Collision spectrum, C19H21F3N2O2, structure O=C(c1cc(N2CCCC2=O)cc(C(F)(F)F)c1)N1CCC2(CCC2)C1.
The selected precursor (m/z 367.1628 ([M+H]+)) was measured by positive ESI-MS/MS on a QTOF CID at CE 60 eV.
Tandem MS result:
mz 131.074 | rel_int 7 / mz 133.046 | rel_int 4 / mz 160.048 | rel_int 5 / mz 165.052 | rel_int 5 / mz 172.038 | rel_int 17 | assignment C8H5F3N+ / mz 173.047 | rel_int 7 / mz 180.063 | rel_int 12 / mz 186.017 | rel_int 7 | assignment C8H3F3NO+ / mz 200.033 | rel_int 16 | assignment C9H5F3NO+ / mz 200.069 | rel_int 12 | assignment C10H9F3N+ / mz 228.064 | rel_int 100 | assignment C11H9F3NO+ / mz 256.059 | rel_int 24 | assignment C12H9F3NO2+
